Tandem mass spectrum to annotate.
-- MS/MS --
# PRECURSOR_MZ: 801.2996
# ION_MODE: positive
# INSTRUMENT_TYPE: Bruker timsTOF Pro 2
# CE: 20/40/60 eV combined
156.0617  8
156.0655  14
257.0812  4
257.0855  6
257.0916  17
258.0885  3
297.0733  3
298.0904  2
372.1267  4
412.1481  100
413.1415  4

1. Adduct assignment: [2M+Na]+
2. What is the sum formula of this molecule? C17H22F3N3O4
3. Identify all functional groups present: carboxylic acid, amide, methoxy, pyridine, piperidine, trifluoromethyl
4. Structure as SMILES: OC(=O)CN(CCOC)C(=O)C1CCCN(c2ncccc2C(F)(F)F)C1
5. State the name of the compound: 2-[N-(2-methoxyethyl)-1-{1-[3-(trifluoromethyl)pyridin-2-yl]piperidin-3-yl}formamido]acetic acid
